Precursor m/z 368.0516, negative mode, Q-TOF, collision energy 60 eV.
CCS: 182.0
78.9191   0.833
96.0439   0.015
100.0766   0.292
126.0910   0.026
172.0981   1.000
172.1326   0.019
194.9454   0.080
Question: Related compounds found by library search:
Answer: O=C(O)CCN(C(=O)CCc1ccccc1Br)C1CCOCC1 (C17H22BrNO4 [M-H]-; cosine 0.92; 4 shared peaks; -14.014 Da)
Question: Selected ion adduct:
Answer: [M-H]-
Question: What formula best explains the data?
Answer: C16H20BrNO4
Question: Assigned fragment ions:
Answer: 194.9454 C8H4BrO-; 172.0981 C8H14NO3-; 100.0766 C5H10NO-; 78.9191 Br-
Question: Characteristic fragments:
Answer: 78.9191 = bromide
Question: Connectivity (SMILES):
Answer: O=C(O)CCN(C(=O)Cc1ccccc1Br)C1CCOCC1
